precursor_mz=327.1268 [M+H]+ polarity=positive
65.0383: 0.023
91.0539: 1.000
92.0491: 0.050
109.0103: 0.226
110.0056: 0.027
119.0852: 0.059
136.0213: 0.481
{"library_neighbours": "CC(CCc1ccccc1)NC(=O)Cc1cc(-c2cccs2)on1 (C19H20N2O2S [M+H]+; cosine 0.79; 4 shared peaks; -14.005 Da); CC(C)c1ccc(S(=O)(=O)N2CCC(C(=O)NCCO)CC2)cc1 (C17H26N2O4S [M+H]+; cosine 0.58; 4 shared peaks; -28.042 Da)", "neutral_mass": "326.1201", "candidate_formulas": "C17H18N4OS (-1.9 ppm), C17H24ClO2P (-2.2 ppm), C10H20F5N2O2P (+3.9 ppm); 26 CHNOPSFCl formulas within 5 ppm", "formula": "C17H18N4OS", "precursor_ion": "C17H19N4OS+", "fragments": "119.0852 C9H11+, 91.0539 C7H7+", "smiles": "CCC(C(=O)NCc1cn(-c2cccs2)nn1)c1ccccc1", "instrument": "Orbitrap ID-X", "collision_energy": "NCE 60%"}
